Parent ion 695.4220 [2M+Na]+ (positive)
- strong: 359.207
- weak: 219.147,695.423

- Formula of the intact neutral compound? C17H28N4O3
- Substructure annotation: amide, lactam, tertiary amine
- Predicted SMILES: Cc1cc(NC(=O)CN(C)C2CCCN(CC(C)(C)C)C2=O)no1
- Which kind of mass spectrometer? Bruker timsTOF Pro 2
- Collision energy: 20/40/60 eV combined
- CCS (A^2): 286.9
